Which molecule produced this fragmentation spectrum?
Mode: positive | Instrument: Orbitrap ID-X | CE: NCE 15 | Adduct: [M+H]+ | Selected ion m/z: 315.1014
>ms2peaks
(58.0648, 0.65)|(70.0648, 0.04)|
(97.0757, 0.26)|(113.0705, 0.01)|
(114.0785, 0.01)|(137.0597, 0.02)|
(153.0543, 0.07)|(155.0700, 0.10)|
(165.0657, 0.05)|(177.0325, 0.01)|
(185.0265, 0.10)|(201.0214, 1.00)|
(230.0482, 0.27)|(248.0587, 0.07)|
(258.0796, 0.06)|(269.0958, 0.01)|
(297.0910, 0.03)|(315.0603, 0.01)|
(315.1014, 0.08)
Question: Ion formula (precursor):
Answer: C13H19N2O5S+
Question: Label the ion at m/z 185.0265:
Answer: C8H9O3S+
Question: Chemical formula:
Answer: C13H18N2O5S
Question: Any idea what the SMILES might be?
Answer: COc1ccc(S(=O)(=O)NCC(=O)NC2CC2)cc1OC
